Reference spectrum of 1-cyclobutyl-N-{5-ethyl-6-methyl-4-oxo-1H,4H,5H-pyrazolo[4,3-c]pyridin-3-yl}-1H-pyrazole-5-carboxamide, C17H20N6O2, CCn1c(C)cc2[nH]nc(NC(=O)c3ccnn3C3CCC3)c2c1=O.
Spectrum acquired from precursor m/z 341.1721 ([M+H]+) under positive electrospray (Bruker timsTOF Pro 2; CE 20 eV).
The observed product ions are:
341.172:902,323.161:86,299.126:54,287.125:308,247.155:229,193.108:51,149.071:1000,95.024:82
Ion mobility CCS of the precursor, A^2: 183.7
